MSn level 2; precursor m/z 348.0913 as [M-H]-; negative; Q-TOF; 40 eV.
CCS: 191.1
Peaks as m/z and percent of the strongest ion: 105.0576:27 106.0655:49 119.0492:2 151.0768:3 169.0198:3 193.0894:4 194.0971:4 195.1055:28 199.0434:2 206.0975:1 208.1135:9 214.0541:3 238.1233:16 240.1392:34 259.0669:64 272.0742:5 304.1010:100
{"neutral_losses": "CO2 (carbon dioxide) to 304.1010", "formula": "C17H19NO5S", "groups": "carboxylic acid; methoxy; aniline nitrogen; sulfonamide; benzene ring", "smiles": "COCCc1ccc(S(=O)(=O)Nc2cccc(C)c2C(=O)O)cc1"}
